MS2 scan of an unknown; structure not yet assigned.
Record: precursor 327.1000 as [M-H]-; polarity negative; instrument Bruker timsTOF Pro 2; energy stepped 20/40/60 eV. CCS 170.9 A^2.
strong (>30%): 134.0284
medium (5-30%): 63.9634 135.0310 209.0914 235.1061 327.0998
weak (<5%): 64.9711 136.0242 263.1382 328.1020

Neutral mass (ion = [M-H]-): 327.1000 + 1.0073 = 328.1073 Da.
Taking C12H19F3N2O3S from the 65 candidates at 10 ppm (+1.3 ppm error, RDBE 3).
Assign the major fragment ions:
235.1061 C10H14F3N2O-, loss of C2H4O2S
209.0914 C8H12F3N2O-, loss of C4H6O2S
134.0284 C4H8NO2S-, loss of C8H10F3NO
63.9634 O2S-, loss of C12H18F3N2O
Substructures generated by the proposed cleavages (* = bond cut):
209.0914 *N(*)C(=O)NC1CCCC(C(F)(F)F)C1
134.0284 *N1CCS(=O)(=O)CC1
The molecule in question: 1,1-dioxo-N-[3-(trifluoromethyl)cyclohexyl]-1lambda6-thiomorpholine-4-carboxamide (C12H19F3N2O3S), SMILES S1(=O)(=O)CCN(C(=O)NC2CCCC(C(F)(F)F)C2)CC1.
